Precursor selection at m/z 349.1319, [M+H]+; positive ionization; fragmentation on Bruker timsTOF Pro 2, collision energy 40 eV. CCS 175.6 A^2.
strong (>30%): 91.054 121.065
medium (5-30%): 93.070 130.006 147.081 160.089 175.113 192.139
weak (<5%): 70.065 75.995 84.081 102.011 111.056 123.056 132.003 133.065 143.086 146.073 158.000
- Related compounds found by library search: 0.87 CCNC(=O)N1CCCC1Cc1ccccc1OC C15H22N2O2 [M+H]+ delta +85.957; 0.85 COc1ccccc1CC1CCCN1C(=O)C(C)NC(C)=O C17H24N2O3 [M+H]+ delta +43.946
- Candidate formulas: C15H24O7S (+1.0 ppm), C18H21ClN2O3 (+1.6 ppm), C14H25ClF3O2P (+3.9 ppm), C19H24O2S2 (+8.2 ppm), C9H22F2N6O2S2 (+9.3 ppm); 89 CHNOPSFCl formulas within 10 ppm
- What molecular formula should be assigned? C18H21ClN2O3
- Identify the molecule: 2-(5-chloro-3-methyl-1,2-oxazol-4-yl)-1-{2-[(2-methoxyphenyl)methyl]pyrrolidin-1-yl}ethan-1-one
- What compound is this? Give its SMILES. COc1ccccc1CC1CCCN1C(=O)Cc1c(C)noc1Cl
